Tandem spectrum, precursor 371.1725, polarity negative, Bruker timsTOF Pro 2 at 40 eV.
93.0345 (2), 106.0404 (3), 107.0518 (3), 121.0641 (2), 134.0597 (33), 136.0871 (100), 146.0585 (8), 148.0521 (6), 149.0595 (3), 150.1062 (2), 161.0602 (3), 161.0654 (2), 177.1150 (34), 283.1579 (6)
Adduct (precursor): [M+HCOO]-
Formula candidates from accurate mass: C18H22N4O2 (+0.1 ppm), C11H19FN10O (+4.8 ppm), C10H23FN6O5 (+8.9 ppm); 31 CHNOPSFCl formulas within 10 ppm
Which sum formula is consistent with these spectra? C18H22N4O2
Label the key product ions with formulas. 283.1579 C16H19N4O-; 177.1150 C9H13N4-; 148.0521 C7H6N3O-; 136.0871 C7H10N3-; 134.0597 C8H8NO-
Detected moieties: lactam; benzene ring; pyrimidine
Connectivity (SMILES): CC(C)c1nccc(NCCN2Cc3ccccc3OCC2=O)n1
Name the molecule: 4-(2-{[2-(propan-2-yl)pyrimidin-4-yl]amino}ethyl)-2,3,4,5-tetrahydro-1,4-benzoxazepin-3-one
